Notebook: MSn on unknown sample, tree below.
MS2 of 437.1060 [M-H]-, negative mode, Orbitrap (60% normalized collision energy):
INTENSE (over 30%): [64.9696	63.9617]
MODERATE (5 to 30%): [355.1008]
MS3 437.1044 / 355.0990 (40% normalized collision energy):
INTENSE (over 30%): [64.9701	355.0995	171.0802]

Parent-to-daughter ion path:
C19H22ClN4O4S-, minus C4H2O2 gives C15H20ClN4O2S-
Q: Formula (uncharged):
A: C19H23ClN4O4S
Q: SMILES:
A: Cc1nn2c(c1-c1ccc(Cl)c(S(=O)(=O)NCCC(C)C)c1)NC(=O)CCC2=O
